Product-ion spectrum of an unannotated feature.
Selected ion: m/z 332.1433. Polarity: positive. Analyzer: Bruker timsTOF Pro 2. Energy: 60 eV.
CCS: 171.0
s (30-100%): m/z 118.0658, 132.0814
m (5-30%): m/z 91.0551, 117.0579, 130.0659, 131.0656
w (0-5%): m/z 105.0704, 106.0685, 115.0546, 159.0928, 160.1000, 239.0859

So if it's [M+H]+, the molecule itself is 332.1433 - 1.0073 = 331.1360 Da.
53 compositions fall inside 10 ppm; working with C17H21N3O2S (+1.7 ppm; RDBE 9).
Consistent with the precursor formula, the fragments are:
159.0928 C10H11N2+, loss of C7H11NO2S
132.0814 C9H10N+, loss of C8H12N2O2S
131.0656 C5H11N2S+, loss of C12H11NO2
130.0659 C9H8N+, loss of C8H14N2O2S
118.0658 C8H8N+, loss of C9H14N2O2S
117.0579 C8H7N+, loss of C9H15N2O2S
91.0551 C7H7+, loss of C10H15N3O2S; benzyl/tropylium
Name: 1-methanesulfonyl-4-[2-(pyridin-2-yl)ethyl]-2,3,4,5-tetrahydro-1H-1,4-benzodiazepine; Formula: C17H21N3O2S; SMILES: CS(=O)(=O)N1CCN(CCc2ccccn2)Cc2ccccc21
